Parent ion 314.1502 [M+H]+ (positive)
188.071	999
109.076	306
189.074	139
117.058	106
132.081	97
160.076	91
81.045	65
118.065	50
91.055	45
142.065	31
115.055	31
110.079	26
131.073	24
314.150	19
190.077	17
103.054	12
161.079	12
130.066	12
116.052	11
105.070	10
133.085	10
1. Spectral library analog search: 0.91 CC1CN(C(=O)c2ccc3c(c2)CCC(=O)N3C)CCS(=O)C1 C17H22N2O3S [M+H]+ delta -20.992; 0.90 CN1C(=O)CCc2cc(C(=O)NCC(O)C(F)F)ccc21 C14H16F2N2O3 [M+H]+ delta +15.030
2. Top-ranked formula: C17H19N3O3
3. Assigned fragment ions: 188.071 C11H10NO2+, 117.058 C8H7N+, 109.076 C6H9N2+
4. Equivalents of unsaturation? 10
5. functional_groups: ester; lactam; benzene ring; pyrazole
6. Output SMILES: CN1C(=O)CCc2cc(C(=O)OCCCn3cccn3)ccc21
7. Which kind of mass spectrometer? Bruker timsTOF Pro 2
8. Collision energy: stepped 20/40/60 eV
9. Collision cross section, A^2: 179.6
